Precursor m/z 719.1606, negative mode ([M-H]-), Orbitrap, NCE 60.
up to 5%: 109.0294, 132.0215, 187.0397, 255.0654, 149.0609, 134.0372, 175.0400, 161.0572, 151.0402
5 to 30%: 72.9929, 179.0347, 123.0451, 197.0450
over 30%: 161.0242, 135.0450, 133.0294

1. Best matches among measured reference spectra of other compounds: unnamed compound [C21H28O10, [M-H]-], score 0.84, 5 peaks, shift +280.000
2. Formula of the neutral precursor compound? C36H32O16
3. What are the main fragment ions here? 161.0242 C9H5O3-; 135.0450 C8H7O2-; 133.0294 C8H5O2-
4. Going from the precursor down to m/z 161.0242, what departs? C27H26O13
5. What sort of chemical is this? Lignans, neolignans and related compounds / Cyclobutane lignans
6. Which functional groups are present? carboxylic acid; ester; phenol; benzene ring
7. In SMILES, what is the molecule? O=C(O)C(Cc1ccc(O)c(O)c1)OC(=O)C1C(C(=O)OC(Cc2ccc(O)c(O)c2)C(=O)O)C(c2ccc(O)c(O)c2)C1c1ccc(O)c(O)c1
8. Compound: Sagerinic acid
9. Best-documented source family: Lamiaceae
